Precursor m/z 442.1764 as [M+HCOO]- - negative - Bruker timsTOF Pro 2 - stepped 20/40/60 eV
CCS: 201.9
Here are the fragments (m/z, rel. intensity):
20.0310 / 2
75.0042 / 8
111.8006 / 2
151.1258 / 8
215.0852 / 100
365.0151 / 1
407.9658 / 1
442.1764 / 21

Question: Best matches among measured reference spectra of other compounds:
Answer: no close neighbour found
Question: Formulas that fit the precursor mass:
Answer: C17H27N5O4S (-0.4 ppm), C16H29ClFN3O5 (+0.6 ppm), C17H27F4N3OS (-7.3 ppm); 85 CHNOPSFCl formulas within 10 ppm
Question: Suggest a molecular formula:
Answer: C17H27N5O4S
Question: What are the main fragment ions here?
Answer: 215.0852 C9H15N2O2S-
Question: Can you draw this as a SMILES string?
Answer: CCc1noc(C2CC(O)CN2S(=O)(=O)c2c(C)nn(CC(C)C)c2C)n1
